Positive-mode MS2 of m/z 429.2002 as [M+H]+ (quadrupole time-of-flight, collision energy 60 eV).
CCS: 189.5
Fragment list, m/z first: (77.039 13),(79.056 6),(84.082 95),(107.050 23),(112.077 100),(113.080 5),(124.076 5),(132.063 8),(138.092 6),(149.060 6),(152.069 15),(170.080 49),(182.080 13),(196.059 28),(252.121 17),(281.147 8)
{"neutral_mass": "428.1923", "fragments": "281.147 C12H20F3N2O2+, 252.121 C11H17F3NO2+, 196.059 C7H9F3NO2+, 182.080 C7H11F3NO+, 170.080 C6H11F3NO+, 152.069 C6H9F3N+, 112.077 C6H10NO+, 84.082 C5H10N+", "diagnostic_ions": "84.082 = tetrahydropyridinium (piperidine type)", "formula": "C21H27F3N2O4", "smiles": "O=C(CCOc1ccccc1)N1CCCC(C(=O)N2CCC(O)(C(F)(F)F)CC2)C1"}
